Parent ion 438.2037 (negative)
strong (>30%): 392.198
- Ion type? [M+HCOO]-
- Empirical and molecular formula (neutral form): C23H27N3O3
- Note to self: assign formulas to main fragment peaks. 392.198 C23H26N3O3-
- Losses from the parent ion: CH2O2 (formic acid from the adduct) to 392.198
- Write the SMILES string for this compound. c1(=O)cc(C(=O)NC2CCN(C(=O)CCc3ccccc3)CC2)cc(C2CC2)[nH]1
- MS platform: Orbitrap ID-X
- Energy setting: 15% (normalized)
